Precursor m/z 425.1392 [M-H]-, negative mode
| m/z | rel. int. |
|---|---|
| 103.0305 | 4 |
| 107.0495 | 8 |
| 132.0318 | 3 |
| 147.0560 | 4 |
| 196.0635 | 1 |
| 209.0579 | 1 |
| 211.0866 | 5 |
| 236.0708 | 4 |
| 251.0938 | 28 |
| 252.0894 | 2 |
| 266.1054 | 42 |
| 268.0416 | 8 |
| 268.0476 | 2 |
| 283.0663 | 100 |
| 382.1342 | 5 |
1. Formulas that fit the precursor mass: C19H32ClFO3S2 (-0.2 ppm), C20H22N6O3S (-2.2 ppm), C13H24F5N4O4P (+2.2 ppm), C28H20F2O2 (+7.8 ppm); 212 CHNOPSFCl formulas within 10 ppm
2. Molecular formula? C20H22N6O3S
3. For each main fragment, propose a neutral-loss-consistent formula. 382.1342 C19H20N5O2S-; 283.0663 C14H11N4OS-; 251.0938 C14H11N4O-; 107.0495 C7H7O-
4. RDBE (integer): 13
5. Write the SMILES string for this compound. c1cnccc1-c1nnc(SC(C(=O)NC(N)=O)C(C)C)n1-c1ccc(OC)cc1
6. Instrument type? Bruker timsTOF Pro 2
7. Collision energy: 40 eV
8. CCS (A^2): 199.0
